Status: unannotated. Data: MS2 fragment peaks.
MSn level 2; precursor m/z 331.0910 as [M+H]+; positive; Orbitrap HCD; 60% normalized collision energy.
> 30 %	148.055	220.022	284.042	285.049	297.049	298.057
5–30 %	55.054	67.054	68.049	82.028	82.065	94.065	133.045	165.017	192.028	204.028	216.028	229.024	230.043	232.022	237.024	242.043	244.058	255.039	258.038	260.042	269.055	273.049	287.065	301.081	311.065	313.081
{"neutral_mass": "330.0838", "precursor_ion": "C17H16FN2O2S+", "fragments": "298.057 C16H11FN2OS+; 297.049 C16H10FN2OS+; 285.049 C15H10FN2OS+; 284.042 C15H9FN2OS+; 67.054 C5H7+", "formula": "C17H15FN2O2S", "rdbe": "11", "groups": "benzene ring, thiophene, pyrimidine, aryl fluoride", "smiles": "O=c1[nH]c(C2CCOCC2)nc2cc(-c3ccc(F)cc3)sc12"}
